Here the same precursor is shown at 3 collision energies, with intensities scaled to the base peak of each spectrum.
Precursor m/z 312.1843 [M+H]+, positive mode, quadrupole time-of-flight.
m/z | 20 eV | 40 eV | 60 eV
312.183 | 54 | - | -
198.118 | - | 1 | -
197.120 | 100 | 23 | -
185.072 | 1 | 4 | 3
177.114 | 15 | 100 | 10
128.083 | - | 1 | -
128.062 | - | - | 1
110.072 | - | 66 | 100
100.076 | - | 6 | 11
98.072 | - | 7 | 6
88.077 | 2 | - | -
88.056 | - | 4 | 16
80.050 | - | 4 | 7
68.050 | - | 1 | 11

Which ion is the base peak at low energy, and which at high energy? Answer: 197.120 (C9H14FN4+) and 110.072 (C5H8N3+), respectively.
Deduce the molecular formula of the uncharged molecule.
C14H22FN5O2
Resolved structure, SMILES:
CCc1nc(CN2CC(F)CC2C(=O)N2CCOCC2)n[nH]1
